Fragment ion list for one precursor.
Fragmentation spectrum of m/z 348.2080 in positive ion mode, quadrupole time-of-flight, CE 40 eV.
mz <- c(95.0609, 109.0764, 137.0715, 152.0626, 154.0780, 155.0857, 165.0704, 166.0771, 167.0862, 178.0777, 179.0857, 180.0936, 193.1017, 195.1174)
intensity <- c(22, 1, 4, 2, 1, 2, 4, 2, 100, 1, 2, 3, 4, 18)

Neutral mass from [M+H]+: 348.2080 - 1.0073 = 347.2007 Da.
Of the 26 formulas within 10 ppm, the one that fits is C22H25N3O (+2.8 ppm, RDBE 12).
MS2 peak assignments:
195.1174 C15H15+, loss of C7H11N3O
193.1017 C15H13+, loss of C7H13N3O
167.0862 C13H11+, loss of C9H15N3O
165.0704 C13H9+, loss of C9H17N3O
137.0715 C7H9N2O+, loss of C15H17N
95.0609 C5H7N2+, loss of C17H19NO
Putative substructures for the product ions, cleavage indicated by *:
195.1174 *C(C)Cc1ccc(-c2ccccc2)cc1
193.1017 *C(C)Cc1ccc(-c2ccccc2)cc1
167.0862 *Cc1ccc(-c2ccccc2)cc1
165.0704 *Cc1ccc(-c2ccccc2)cc1
Candidate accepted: CC(Cc1ccc(-c2ccccc2)cc1)NC(=O)CCc1cnn(C)c1, C22H25N3O.
